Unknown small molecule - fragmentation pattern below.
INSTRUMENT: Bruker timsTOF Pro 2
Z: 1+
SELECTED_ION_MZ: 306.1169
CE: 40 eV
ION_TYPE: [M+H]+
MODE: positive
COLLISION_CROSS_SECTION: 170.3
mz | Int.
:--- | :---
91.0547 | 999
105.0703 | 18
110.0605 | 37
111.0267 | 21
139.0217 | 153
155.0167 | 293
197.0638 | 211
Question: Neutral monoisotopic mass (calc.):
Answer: 305.1086
Question: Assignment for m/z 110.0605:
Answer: C6H8NO+
Question: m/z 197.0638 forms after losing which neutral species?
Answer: C6H7NO
Question: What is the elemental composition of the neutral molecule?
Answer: C16H19NO3S
Question: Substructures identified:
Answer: benzene ring, pyridine
Question: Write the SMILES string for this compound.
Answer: Cc1cccc(S(=O)(=O)CCCOc2cccnc2C)c1
